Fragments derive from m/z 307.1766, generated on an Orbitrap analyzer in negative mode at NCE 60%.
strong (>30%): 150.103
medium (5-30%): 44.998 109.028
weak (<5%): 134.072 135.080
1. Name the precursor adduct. [M+HCOO]-
2. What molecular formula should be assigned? C14H22N4O
3. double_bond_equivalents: 6
4. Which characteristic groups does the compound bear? urea, pyrimidine
5. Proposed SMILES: CC1CC(NC(=O)Nc2cnc(C(C)(C)C)nc2)C1
6. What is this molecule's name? 1-(2-tert-butylpyrimidin-5-yl)-3-(3-methylcyclobutyl)urea
